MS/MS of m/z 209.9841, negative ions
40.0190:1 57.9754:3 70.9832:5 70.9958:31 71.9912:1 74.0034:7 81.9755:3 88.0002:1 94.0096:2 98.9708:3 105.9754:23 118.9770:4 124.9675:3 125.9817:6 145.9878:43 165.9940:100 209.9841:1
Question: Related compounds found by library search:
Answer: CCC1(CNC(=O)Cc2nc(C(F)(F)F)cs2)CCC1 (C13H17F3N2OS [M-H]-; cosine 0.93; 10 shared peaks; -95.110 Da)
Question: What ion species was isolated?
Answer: [M-H]-
Question: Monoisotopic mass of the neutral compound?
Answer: 210.9915
Question: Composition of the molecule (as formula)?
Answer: C6H4F3NO2S
Question: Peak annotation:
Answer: 165.9940 C5H3F3NS-, 145.9878 C5H2F2NS-, 125.9817 C5HFNS-, 118.9770 C4HF2S-, 105.9754 C5NS-, 81.9755 C3NS-
Question: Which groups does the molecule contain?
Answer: carboxylic acid; thiazole; trifluoromethyl
Question: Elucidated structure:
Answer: O=C(O)Cc1nc(C(F)(F)F)cs1
Question: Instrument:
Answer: Orbitrap ID-X, MSn scans merged into one pseudo-MS2
Question: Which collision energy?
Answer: NCE 20/30/40/60 merged
